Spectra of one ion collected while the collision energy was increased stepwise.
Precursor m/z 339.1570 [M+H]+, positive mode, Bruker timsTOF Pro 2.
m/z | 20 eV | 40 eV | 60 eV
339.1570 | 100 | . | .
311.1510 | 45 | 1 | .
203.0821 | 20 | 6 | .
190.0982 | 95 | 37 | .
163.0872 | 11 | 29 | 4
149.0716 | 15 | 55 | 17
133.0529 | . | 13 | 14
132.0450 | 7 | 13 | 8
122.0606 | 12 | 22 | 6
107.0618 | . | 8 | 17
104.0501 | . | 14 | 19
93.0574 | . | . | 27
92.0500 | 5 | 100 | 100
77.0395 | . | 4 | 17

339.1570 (C17H19N6O2+) rules the low-energy spectrum, and 92.0500 (C6H6N+) rules the high-energy one.
{"fragments": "203.0821 C11H11N2O2+; 190.0982 C10H12N3O+; 163.0872 C9H11N2O+; 149.0716 C8H9N2O+; 132.0450 C8H6NO+; 107.0618 C6H7N2+; 93.0574 C6H7N+; 92.0500 C6H6N+", "formula": "C17H18N6O2", "smiles": "O=C(CCNC(=O)Cn1nnc2ccccc21)NCc1cccnc1"}
